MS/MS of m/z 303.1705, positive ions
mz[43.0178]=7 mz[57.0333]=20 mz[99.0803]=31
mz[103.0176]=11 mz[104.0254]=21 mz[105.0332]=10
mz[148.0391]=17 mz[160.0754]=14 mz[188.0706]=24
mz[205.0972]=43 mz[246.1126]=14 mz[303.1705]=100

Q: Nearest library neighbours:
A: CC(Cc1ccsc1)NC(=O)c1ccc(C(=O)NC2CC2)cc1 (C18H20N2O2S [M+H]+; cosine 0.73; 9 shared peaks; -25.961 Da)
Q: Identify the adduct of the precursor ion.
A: [M+H]+
Q: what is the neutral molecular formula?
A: C17H22N2O3
Q: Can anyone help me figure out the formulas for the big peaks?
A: 205.0972 C11H13N2O2+, 188.0706 C11H10NO2+, 104.0254 C7H4O+, 99.0803 C6H11O+, 57.0333 C3H5O+
Q: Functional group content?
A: amide; benzene ring
Q: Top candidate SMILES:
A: CC1(NC(=O)c2ccc(C(=O)NC3CC3)cc2)CCCOC1
Q: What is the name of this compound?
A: N1-cyclopropyl-N4-(3-methyloxan-3-yl)benzene-1,4-dicarboxamide
Q: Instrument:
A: Orbitrap ID-X
Q: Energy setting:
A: stepped or merged NCE 15/20/60
